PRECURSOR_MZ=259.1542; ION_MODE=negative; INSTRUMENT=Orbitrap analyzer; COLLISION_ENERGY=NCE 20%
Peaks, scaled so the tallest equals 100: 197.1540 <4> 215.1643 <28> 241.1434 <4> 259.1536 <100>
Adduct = [M-H]-
Formula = C13H24O5
Smiles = C(CCCCCCC(C)O)(CCC(=O)O)C(=O)O
